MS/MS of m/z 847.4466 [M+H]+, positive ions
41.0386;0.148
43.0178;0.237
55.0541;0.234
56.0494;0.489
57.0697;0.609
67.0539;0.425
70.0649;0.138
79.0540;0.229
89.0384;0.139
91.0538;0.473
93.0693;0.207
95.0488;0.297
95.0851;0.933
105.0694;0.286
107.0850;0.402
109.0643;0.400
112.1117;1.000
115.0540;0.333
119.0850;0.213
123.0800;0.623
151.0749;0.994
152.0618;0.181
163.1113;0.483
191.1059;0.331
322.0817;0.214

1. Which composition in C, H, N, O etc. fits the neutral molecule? C46H62N4O11
2. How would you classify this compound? Phenylpropanoids and polyketides / Macrolactams
3. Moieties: ester; lactam; ketone; phenol; alcohol; methoxy; tertiary amine
4. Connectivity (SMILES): COC1C=COC2(C)Oc3c(C)c(O)c4c(c3C2=O)C2=NC3(CCN(CC(C)C)CC3)NC2=C(NC(=O)C(C)=CC=CC(C)C(O)C(C)C(O)C(C)C(OC(C)=O)C1C)C4=O
5. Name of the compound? Rifabutin
6. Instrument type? Orbitrap ID-X, MSn scans merged into one pseudo-MS2
7. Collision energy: NCE 20/30/40/60 merged
